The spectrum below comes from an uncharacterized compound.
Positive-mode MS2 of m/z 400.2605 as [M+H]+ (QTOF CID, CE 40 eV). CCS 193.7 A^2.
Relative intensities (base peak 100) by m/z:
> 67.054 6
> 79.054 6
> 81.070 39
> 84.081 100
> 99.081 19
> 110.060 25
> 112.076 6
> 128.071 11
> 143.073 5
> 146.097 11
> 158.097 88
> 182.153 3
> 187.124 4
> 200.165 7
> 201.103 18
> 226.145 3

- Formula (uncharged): C23H33N3O3
- Predicted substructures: urea; benzene ring; indole; piperidine
- Structure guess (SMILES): C1(COC2CCN(C(=O)NCCc3c[nH]c4c(C)cccc34)CC2)CCCCO1
- Known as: N-[2-(7-methyl-1H-indol-3-yl)ethyl]-4-[(oxan-2-yl)methoxy]piperidine-1-carboxamide
